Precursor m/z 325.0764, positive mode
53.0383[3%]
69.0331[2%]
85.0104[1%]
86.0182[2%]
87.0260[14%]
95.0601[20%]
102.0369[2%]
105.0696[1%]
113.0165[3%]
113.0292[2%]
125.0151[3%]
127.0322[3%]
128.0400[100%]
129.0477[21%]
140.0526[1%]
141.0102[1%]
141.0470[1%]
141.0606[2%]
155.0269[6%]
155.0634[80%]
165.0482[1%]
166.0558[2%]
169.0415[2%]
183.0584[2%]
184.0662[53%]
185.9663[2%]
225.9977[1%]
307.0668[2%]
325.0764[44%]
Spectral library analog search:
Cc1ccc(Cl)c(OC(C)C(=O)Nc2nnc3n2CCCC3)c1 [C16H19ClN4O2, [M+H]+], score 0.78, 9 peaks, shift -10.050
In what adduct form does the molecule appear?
[M+H]+
Molecular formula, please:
C15H17ClN2O2S
Can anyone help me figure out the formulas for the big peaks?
184.0662 C8H12N2OS+; 155.0634 C7H11N2S+; 155.0269 C6H7N2OS+; 129.0477 C5H9N2S+; 128.0400 C5H8N2S+; 127.0322 C5H7N2S+; 113.0165 C4H5N2S+
Please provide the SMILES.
c1c(Cl)ccc(OC(C)C(=O)Nc2nc(C)c(C)s2)c1C
Instrument:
Orbitrap ID-X
Collision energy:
merged NCE 20/30/60
